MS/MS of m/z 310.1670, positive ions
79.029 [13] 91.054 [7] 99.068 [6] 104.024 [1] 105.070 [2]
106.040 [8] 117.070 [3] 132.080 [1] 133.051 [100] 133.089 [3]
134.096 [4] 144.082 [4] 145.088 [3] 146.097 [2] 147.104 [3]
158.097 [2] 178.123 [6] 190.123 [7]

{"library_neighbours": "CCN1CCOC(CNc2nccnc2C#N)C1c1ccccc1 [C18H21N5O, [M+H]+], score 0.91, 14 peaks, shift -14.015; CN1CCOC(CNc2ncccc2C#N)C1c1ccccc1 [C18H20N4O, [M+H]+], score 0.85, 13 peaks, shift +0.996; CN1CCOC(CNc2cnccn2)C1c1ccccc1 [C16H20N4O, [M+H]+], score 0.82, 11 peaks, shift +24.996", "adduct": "[M+H]+", "candidate_formulas": "C17H19N5O (+2.5 ppm), C13H24FNO6 (+3.1 ppm), C13H25ClFN3O2 (-7.1 ppm), C14H29ClNO2P (-8.8 ppm); 21 CHNOPSFCl formulas within 10 ppm", "formula": "C17H19N5O", "fragments": "133.051 C6H5N4+; 106.040 C5H4N3+; 79.029 C4H3N2+", "diagnostic_ions": "91.054 = benzyl/tropylium", "smiles": "CN1CCOC(CNc2nccnc2C#N)C1c1ccccc1", "instrument": "Bruker timsTOF Pro 2", "collision_energy": "40 eV", "ccs": "172.4"}
